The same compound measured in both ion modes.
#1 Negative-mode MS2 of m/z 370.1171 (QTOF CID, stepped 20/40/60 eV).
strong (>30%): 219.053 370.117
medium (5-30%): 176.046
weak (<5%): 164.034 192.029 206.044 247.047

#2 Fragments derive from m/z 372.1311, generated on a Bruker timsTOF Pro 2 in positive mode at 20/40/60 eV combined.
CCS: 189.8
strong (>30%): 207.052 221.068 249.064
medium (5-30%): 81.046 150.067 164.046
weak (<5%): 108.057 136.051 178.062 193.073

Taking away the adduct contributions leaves 371.1244 from 370.1171 as [M-H]-; 371.1238 from 372.1311 as [M+H]+.
Molecular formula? C17H17N5O5. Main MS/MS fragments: from the [M+H]+ precursor, 249.064 C10H9N4O4+; 221.068 C9H9N4O3+; 207.052 C8H7N4O3+. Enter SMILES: COc1ccccc1NC(=O)CCc1nc2c(=O)[nH]c(=O)n(C)c2nc1O.
